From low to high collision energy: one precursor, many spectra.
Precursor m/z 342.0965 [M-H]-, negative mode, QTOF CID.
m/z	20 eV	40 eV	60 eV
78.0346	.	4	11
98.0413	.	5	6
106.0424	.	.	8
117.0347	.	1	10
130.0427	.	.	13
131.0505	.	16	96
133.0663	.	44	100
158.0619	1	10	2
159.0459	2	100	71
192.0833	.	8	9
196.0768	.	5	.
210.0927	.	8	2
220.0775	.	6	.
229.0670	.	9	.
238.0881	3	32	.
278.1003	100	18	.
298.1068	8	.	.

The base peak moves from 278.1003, C15H14F2NO2-, at the lowest energy to 133.0663, C9H9O-, at the highest.
Question: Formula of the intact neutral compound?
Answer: C16H16F3NO4
Question: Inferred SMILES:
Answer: O=C(C1CCOc2ccccc21)N1CCC(C(=O)O)(C(F)(F)F)C1
